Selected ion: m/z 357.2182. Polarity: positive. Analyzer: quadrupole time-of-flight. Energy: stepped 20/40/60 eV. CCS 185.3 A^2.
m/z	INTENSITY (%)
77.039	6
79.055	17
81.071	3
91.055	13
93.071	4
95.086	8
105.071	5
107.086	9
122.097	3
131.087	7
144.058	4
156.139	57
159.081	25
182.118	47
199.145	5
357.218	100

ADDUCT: [M+H]+
CANDIDATE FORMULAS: C21H28N2O3 (+2.6 ppm), C19H25FN6 (-4.3 ppm), C16H26F2N6O (-7.6 ppm); 41 CHNOPSFCl formulas within 10 ppm
FORMULA: C21H28N2O3
FRAGMENTS: 182.118 C10H16NO2+, 159.081 C11H11O+, 156.139 C9H18NO+, 91.055 C7H7+, 79.055 C6H7+
SMILES: COCC1(C2CCC2)CN(C(=O)NCCc2c(C)oc3ccccc23)C1
NAME: 3-cyclobutyl-3-(methoxymethyl)-N-[2-(2-methyl-1-benzofuran-3-yl)ethyl]azetidine-1-carboxamide
